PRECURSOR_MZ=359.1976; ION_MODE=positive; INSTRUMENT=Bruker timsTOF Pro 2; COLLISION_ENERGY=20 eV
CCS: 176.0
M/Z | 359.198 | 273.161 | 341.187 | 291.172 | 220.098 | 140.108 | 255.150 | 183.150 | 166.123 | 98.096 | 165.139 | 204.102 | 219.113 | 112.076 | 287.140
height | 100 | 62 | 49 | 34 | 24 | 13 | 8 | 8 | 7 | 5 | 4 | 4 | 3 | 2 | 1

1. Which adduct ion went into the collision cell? [M+H]+
2. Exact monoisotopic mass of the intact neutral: 358.1893
3. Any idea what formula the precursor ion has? C20H27N2O4+
4. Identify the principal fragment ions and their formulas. 341.187 C20H25N2O3+; 291.172 C16H23N2O3+; 273.161 C16H21N2O2+
5. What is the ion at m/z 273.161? C16H21N2O2+
6. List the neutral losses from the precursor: H2O (water) to 341.187
7. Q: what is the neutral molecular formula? C20H26N2O4
8. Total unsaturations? 9
9. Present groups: carboxylic acid; amide; benzene ring; piperazine
10. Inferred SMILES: CC1(C)CN(C(=O)C2CC2)CCN1C(=O)CCc1ccc(C(=O)O)cc1
